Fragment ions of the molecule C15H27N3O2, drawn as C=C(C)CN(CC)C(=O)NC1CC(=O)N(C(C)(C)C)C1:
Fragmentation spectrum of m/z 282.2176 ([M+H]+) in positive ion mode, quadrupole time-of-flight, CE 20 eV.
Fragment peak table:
masses = { 84.045, 100.112, 126.092, 140.108, 143.118, 226.156, 282.218 };
heights = { 36, 36, 26, 51, 67, 85, 100 };
ion = ["C4H6NO+", "C6H14N+", "C7H12NO+", "C8H14NO+", "C7H15N2O+", "C11H20N3O2+", "C15H28N3O2+"]
